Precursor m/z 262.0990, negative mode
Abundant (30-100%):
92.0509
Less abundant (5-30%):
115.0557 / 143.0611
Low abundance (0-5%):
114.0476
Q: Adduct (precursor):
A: [M-H]-
Q: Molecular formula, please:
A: C16H13N3O
Q: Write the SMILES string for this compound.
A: c1(-c2ccccc2)n[nH]cc1C(=O)Nc1ccccc1
Q: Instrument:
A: Bruker timsTOF Pro 2
Q: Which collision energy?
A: 60 eV
Q: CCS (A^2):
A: 163.1
